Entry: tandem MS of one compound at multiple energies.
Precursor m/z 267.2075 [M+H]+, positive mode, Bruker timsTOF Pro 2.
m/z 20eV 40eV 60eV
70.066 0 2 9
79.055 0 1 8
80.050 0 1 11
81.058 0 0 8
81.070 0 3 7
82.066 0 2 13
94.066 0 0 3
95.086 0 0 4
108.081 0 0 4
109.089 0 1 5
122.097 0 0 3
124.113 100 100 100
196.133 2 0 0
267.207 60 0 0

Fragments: 124.113 C8H14N+, 82.066 C5H8N+, 80.050 C5H6N+
Formula: C15H26N2O2
Smiles: O=C(NCC1CCCC1O)C(C1CC1)N1CCCC1
